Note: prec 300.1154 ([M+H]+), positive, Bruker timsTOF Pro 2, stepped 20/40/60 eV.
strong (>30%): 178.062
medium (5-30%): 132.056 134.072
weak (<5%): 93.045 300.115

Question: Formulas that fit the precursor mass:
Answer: C8H16ClF2N7O (+2.8 ppm), C16H14FN3O2 (+3.7 ppm), C13H18ClF4N (+5.8 ppm); 34 CHNOPSFCl formulas within 10 ppm
Question: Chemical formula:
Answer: C16H14FN3O2
Question: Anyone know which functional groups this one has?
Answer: ester; benzene ring; pyridine; imidazole; aryl fluoride
Question: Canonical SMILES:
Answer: CC(OC(=O)c1cnc2c(c1)ncn2C)c1ccccc1F
Question: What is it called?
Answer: 1-(2-fluorophenyl)ethyl 3-methyl-3H-imidazo[4,5-b]pyridine-6-carboxylate
